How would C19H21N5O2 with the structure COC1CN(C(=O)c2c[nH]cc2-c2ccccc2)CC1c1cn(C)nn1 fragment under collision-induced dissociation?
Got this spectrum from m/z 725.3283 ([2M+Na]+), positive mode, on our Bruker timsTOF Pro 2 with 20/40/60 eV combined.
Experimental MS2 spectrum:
156.0482,24;
183.1273,59;
297.1336,30;
374.1590,1000 C19H21N5NaO2+
